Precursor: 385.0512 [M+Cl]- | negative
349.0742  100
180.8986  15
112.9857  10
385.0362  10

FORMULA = C20H15ClN2O2
FRAGMENTS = 349.0742 C20H14ClN2O2-
RDBE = 14
NAME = N-(4-chloro-2-methylphenyl)-2-(2-oxobenzo[cd]indol-1(2H)-yl)acetamide
SMILES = Cc1cc(Cl)ccc1NC(=O)CN1C(=O)c2cccc3cccc1c23
INSTRUMENT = Orbitrap ID-X
COLLISION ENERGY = NCE 15%
